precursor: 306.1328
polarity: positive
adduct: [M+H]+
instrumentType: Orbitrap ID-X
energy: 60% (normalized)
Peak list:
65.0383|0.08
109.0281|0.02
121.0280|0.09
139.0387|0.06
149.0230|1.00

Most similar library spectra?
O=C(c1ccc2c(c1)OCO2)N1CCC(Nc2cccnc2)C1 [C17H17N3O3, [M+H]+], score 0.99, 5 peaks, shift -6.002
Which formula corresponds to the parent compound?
C16H19NO5
Formula, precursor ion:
C16H20NO5+
Compound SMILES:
CCOC(=O)C1CCN(C(=O)c2ccc3c(c2)OCO3)CC1
